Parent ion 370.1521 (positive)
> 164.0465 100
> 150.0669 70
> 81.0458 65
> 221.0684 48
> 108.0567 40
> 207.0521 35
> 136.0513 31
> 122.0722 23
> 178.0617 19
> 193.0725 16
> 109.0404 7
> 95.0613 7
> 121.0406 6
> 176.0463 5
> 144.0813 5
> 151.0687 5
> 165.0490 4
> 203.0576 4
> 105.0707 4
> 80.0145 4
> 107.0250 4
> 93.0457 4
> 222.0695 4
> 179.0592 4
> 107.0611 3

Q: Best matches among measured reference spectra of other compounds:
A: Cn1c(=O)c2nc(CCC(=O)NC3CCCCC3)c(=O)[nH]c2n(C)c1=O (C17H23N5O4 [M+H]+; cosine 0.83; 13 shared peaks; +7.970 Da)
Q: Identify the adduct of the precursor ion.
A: [M+H]+
Q: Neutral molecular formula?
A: C18H19N5O4
Q: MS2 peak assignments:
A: 221.0684 C9H9N4O3+; 207.0521 C8H7N4O3+; 203.0576 C9H7N4O2+; 193.0725 C8H9N4O2+; 176.0463 C8H6N3O2+; 144.0813 C10H10N+; 105.0707 C8H9+
Q: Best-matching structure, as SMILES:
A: [nH]1c(=O)c2nc(CCC(=O)Nc3c(C)cccc3C)c(O)nc2n(C)c1=O
Q: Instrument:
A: Bruker timsTOF Pro 2
Q: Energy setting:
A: 60 eV
Q: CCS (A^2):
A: 189.1
